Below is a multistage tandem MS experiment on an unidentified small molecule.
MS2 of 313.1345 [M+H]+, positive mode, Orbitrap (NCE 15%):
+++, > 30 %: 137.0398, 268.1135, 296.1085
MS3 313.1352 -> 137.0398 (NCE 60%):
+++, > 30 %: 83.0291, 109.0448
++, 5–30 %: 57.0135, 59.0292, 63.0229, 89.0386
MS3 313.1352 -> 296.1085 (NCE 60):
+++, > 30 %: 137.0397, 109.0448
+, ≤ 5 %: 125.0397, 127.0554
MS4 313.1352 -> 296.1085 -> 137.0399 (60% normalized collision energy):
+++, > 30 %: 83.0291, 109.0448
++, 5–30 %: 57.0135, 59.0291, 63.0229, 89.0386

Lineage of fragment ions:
C18H18FN2O2+ -(C10H12N2O)-> C8H6FO+
C18H18FN2O2+ -(H3N)-> C18H15FNO2+ -(C10H9NO)-> C8H6FO+
FORMULA: C18H17FN2O2
SMILES: Cc1cc(F)ccc1C(=O)N1Cc2ccccc2CC1C(N)=O
